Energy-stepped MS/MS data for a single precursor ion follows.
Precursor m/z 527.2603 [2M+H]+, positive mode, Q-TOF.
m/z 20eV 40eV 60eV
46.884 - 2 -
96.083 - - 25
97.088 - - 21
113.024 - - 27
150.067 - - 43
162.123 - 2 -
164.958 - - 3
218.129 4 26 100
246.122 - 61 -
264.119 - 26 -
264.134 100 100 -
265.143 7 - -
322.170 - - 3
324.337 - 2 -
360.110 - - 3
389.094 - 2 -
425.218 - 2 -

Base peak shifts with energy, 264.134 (C13H18N3O3+) first, then 218.129 (C12H16N3O+) at the top of the ramp.
1. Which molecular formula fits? C13H17N3O3
2. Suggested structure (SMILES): O=C(c1ccc(C)nn1)N1CCCC(C)(C(=O)O)C1
